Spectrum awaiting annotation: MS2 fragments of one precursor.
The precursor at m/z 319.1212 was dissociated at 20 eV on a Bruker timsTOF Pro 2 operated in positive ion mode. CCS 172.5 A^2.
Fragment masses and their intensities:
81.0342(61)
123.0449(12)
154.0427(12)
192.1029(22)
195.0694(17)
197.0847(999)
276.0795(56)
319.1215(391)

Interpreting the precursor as [M+H]+ gives M = 319.1212 - 1.0073, i.e. 318.1139 Da.
Elemental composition C17H19ClN2O2 (+1.3 ppm, RDBE 9), picked from 60 formulas within 10 ppm.
Assign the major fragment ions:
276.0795 C15H15ClNO2+, loss of C2H5N
197.0847 C10H14ClN2+, loss of C7H6O2
81.0342 C5H5O+, loss of C12H15ClN2O
The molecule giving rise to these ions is O=C(CCc1ccco1)N1CCN(c2ccc(Cl)cc2)CC1 (C17H19ClN2O2).
